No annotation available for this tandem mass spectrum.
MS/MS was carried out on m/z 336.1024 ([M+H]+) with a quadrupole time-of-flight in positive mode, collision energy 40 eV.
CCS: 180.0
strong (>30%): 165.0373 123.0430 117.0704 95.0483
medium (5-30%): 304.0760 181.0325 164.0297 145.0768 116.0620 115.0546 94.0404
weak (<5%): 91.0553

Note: [M+H]+ assumed; M = 336.1024 - 1.0073 = 335.0951 Da.
79 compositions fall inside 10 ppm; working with C15H17N3O4S (+3.4 ppm; RDBE 9).
Candidate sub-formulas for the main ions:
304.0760 C14H14N3O3S+, loss of methanol (CH4O)
181.0325 C9H9O2S+, loss of C6H9N3O2
165.0373 C9H9OS+, loss of C6H9N3O3
117.0704 C9H9+, loss of C6H9N3O4S
116.0620 C9H8+, loss of C6H10N3O4S
115.0546 C9H7+, loss of C6H11N3O4S
94.0404 C4H4N3+, loss of C11H14O4S
Confirmed: COC(=O)c1cc(NS(=O)(=O)c2ccc3c(c2)CCC3)n(C)n1 (C15H17N3O4S).
